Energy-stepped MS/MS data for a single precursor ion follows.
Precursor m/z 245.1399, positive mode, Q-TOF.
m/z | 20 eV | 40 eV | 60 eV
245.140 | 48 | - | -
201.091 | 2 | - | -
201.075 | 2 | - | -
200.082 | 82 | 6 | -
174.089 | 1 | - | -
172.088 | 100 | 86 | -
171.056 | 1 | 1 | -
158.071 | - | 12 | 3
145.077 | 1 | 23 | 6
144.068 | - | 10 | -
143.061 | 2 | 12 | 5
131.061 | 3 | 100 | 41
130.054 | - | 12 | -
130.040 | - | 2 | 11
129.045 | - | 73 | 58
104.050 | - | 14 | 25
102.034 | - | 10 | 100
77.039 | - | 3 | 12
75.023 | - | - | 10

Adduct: [M+H]+
Fragments: 200.082 C11H10N3O+, 172.088 C10H10N3+, 158.071 C9H8N3+, 143.061 C9H7N2+, 131.061 C8H7N2+, 130.054 C8H6N2+, 129.045 C8H5N2+, 77.039 C6H5+
Formula: C13H16N4O
Smiles: CCNC(=O)CN(C)c1cnc2ccccc2n1
